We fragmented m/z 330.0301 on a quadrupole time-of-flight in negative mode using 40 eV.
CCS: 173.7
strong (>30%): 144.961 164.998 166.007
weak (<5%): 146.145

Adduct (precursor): [M-H]-
Give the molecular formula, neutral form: C14H15Cl2NO4
State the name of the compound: 2-[1-(2,5-dichlorophenyl)-N-(oxan-4-yl)formamido]acetic acid
Which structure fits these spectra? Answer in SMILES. c1cc(Cl)cc(C(=O)N(CC(=O)O)C2CCOCC2)c1Cl
